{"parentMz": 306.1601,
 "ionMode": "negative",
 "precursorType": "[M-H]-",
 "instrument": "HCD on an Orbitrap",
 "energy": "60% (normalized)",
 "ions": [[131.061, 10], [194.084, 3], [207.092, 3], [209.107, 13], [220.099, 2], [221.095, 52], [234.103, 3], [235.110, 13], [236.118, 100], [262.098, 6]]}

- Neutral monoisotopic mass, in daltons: 307.1685
- Elemental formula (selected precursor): C19H20N3O-
- Major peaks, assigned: 262.098 C16H12N3O-; 236.118 C15H14N3-; 221.095 C14H11N3-; 209.107 C14H13N2-; 131.061 C8H7N2-
- Formula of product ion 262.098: C16H12N3O-
- what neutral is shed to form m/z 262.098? C3H8
- Give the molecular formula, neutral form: C19H21N3O
- How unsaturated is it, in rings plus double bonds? 11
- Which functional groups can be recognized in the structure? amide; benzene ring; imidazole
- Assigned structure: CCCC(=O)Nc1cc(-c2nc3ccc(C)cc3[nH]2)ccc1C
- What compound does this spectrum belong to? N-[2-METHYL-5-(6-METHYL-1H-1,3-BENZODIAZOL-2-YL)PHENYL]BUTANAMIDE
